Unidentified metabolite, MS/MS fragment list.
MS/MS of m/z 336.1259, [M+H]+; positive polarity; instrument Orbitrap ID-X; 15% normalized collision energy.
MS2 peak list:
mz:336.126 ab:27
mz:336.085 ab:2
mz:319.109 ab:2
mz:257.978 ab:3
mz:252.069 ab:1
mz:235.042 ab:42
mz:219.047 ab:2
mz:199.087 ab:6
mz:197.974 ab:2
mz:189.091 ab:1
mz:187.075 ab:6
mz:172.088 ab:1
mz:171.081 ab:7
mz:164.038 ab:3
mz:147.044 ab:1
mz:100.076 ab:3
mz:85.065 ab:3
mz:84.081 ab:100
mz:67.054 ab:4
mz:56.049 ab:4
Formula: C17H21NO4S
Groups: sulfonamide; benzene ring
Name: 6-ethoxy-N-(oxolan-2-ylmethyl)naphthalene-2-sulfonamide
Smiles: c1(OCC)ccc2cc(S(=O)(=O)NCC3CCCO3)ccc2c1
